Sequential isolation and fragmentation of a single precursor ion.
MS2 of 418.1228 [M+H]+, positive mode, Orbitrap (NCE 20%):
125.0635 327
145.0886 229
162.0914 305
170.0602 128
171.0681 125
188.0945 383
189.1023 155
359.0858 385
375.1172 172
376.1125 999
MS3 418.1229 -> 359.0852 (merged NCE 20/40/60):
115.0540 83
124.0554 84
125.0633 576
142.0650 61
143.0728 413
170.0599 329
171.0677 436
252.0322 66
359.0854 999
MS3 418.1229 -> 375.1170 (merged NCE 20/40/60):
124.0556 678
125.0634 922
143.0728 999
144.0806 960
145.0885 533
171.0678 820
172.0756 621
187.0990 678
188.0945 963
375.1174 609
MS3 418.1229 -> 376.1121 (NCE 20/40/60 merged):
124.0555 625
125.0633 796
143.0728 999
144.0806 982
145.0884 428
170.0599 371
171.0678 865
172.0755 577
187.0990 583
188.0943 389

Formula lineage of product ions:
C20H21FN3O4S+ -(C2H5NO)-> C18H16FN2O3S+
C20H21FN3O4S+ -(CHNO)-> C19H20FN2O3S+
C20H21FN3O4S+ -(C2H2O)-> C18H19FN3O3S+
FORMULA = C20H20FN3O4S
SMILES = CC(=O)Nc1onc(C)c1-c1ccc(C)c(S(=O)(=O)Nc2ccc(F)cc2C)c1
NAME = N-(4-{3-[(4-FLUORO-2-METHYLPHENYL)SULFAMOYL]-4-METHYLPHENYL}-3-METHYL-1,2-OXAZOL-5-YL)ACETAMIDE
